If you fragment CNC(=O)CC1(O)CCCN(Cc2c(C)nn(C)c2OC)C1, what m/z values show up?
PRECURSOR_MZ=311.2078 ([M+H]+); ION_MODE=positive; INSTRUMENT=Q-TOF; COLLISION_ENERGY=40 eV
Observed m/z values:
[95.0610,3] (C5H7N2+)|[123.0557,10] (C6H7N2O+)|[124.0635,24] (C6H8N2O+)|[139.0872,100] (C7H11N2O+)
CCS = 172.5
